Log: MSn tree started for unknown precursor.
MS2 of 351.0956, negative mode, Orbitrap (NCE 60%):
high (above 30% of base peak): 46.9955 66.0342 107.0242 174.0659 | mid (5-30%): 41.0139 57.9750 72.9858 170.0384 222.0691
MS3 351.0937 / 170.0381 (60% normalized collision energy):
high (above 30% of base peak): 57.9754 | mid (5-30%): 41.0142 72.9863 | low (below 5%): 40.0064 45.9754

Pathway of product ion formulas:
C15H19N4O2S2-, minus C9H11NOS gives C6H8N3OS-
1. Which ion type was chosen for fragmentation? [M-H]-
2. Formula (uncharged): C15H20N4O2S2
3. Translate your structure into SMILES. CSCCC(C(=O)Nc1nnc(C2CCCO2)s1)n1cccc1
